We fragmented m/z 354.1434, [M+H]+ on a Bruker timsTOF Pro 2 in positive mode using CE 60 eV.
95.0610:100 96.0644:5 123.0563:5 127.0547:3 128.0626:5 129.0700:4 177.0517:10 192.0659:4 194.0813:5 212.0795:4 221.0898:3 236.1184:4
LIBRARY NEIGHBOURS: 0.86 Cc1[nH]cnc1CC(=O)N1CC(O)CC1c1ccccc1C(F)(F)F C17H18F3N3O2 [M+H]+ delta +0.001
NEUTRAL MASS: 353.1351
CANDIDATE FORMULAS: C14H28ClN3OS2 (-0.3 ppm), C13H24ClN3O6 (+2.2 ppm), C17H18F3N3O2 (+2.9 ppm), C9H23ClF3N7S (-4.3 ppm); 68 CHNOPSFCl formulas within 10 ppm
FORMULA: C17H18F3N3O2
GROUPS: amide; alcohol; benzene ring; pyrrolidine; pyrazole; trifluoromethyl
SMILES: Cn1cc(CC(=O)N2CC(O)CC2c2cccc(C(F)(F)F)c2)cn1
